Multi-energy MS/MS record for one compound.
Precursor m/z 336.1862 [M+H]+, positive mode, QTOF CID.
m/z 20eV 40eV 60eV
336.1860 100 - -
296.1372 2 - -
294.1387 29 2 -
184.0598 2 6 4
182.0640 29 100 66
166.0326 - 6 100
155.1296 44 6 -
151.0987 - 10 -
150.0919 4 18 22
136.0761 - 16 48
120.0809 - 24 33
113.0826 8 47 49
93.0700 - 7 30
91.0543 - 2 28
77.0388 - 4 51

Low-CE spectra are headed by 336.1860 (C16H26N5OS+); high-CE spectra are headed by 166.0326 (C8H8NOS+).
{"fragments": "294.1387 C13H20N5OS+; 182.0640 C9H12NOS+; 166.0326 C8H8NOS+; 155.1296 C7H15N4+; 150.0919 C9H12NO+; 136.0761 C8H10NO+; 120.0809 C8H10N+; 113.0826 C4H9N4+", "formula": "C16H25N5OS", "smiles": "COc1c(C)cnc(CSc2nnc(N(C)C)n2C(C)C)c1C", "name": "5-{[(4-methoxy-3,5-dimethylpyridin-2-yl)methyl]sulfanyl}-N,N-dimethyl-4-(propan-2-yl)-4H-1,2,4-triazol-3-amine"}
